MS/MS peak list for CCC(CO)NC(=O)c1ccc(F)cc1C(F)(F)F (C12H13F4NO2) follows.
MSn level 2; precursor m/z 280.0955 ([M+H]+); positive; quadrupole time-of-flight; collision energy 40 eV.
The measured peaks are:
m/z 148.020 (65) / 163.017 (501) / 191.012 (999) (C8H3F4O+)
